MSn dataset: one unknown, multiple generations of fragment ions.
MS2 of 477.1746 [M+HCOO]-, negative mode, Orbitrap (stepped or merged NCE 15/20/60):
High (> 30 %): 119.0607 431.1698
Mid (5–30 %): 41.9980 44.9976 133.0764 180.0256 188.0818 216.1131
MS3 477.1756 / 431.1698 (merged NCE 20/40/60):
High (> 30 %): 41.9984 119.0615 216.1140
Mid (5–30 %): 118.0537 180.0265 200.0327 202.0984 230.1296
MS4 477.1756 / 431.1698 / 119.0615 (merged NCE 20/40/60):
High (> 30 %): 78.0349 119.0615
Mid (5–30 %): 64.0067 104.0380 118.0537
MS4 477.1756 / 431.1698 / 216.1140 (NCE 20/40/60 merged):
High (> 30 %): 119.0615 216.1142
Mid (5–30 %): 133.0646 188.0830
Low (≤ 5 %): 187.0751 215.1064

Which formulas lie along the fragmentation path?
C23H24F3N4O4-, minus CH2O2 gives C22H22F3N4O2-, minus C15H15F3N2O2 gives C7H7N2-
C23H24F3N4O4-, minus CH2O2 gives C22H22F3N4O2-, minus C10H8F3NO gives C12H14N3O-
Assigned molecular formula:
C22H23F3N4O2
Compound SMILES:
Cc1cc(-c2nnc(C3CCC3)o2)c(C)n1CC(=O)NCc1ccccc1C(F)(F)F
